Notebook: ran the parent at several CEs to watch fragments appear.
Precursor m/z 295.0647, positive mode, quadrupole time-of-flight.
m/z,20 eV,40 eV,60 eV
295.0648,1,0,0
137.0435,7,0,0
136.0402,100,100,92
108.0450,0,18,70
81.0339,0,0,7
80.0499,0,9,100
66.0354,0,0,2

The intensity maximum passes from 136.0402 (C7H6NO2+) at low energy to 80.0499 (C5H6N+) at high energy.
Which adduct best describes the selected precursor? [M+H]+
What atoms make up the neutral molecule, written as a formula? C14H12ClFN2O2
Connectivity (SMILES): Cc1ccc(C(=O)N(C)c2ccc(F)c(Cl)c2)c(=O)[nH]1
